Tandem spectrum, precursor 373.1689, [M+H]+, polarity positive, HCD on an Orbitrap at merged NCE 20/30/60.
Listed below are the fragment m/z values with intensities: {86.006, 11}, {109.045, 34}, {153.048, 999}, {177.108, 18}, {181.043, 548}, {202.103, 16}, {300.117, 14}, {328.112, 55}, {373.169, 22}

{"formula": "C19H24N4O2S", "smiles": "CN(C)C(=O)C(Cc1ccccc1)NC(=O)C1CCCN1c1nccs1"}
